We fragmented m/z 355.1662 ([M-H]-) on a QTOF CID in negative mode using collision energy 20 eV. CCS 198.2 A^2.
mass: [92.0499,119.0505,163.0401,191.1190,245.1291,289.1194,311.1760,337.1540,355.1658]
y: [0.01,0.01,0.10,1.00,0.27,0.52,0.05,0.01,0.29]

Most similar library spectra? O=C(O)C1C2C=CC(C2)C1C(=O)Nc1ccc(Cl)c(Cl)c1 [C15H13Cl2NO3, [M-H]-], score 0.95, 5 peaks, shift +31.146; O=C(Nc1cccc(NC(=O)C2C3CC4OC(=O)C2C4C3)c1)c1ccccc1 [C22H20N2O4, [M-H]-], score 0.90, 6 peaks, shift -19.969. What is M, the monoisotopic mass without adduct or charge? 356.1736. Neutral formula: C20H24N2O4. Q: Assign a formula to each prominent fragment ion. 289.1194 C15H17N2O4-, 245.1291 C14H17N2O2-, 191.1190 C11H15N2O-. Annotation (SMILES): CC(C)CNC(=O)c1ccc(NC(=O)C2C3C=CC(C3)C2C(=O)O)cc1.
